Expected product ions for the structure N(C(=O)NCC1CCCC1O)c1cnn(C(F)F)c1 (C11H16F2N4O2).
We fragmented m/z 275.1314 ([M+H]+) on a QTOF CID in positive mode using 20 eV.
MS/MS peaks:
(81.0699 15%)
(98.0966 88%)
(134.0527 17%)
(160.0317 3%)
(177.0610 2%)
(189.0588 27%)
(190.1220 5%)
(257.1215 100%)
